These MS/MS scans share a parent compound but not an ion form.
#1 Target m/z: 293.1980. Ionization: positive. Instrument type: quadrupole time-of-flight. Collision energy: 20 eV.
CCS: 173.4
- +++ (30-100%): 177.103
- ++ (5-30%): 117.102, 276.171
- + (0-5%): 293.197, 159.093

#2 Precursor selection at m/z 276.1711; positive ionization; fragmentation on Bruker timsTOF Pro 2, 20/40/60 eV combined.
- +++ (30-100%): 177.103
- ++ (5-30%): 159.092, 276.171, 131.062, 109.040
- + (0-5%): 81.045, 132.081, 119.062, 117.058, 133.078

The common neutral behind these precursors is 292.1907 from 293.1980 as [M+H]+, 292.1904 from 276.1711 as [M+H-NH3]+.
Best-fit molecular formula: C15H24N4O2. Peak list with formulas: from the [M+H]+ precursor, 276.171 C15H22N3O2+; 177.103 C10H13N2O+; 117.102 C5H13N2O+. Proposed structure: CC(C)N(CC(N)=O)C(=O)c1c[nH]nc1C1CCCCC1.
